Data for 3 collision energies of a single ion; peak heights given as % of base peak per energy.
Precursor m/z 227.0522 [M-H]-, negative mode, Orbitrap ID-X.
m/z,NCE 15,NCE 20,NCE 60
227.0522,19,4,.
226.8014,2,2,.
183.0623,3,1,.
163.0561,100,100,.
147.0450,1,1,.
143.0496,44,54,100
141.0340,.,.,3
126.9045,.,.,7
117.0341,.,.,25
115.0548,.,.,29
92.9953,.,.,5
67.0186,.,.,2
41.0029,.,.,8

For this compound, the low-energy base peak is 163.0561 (C10H8FO-) and the high-energy base peak is 143.0496 (C10H7O-).
Formula	C11H10F2O3
Smiles	O=C(O)C1Cc2ccccc2OC1C(F)F
